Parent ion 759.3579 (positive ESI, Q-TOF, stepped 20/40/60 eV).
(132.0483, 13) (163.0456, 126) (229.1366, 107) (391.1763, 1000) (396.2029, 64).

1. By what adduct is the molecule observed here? [2M+Na]+
2. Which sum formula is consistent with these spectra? C20H24N4O3
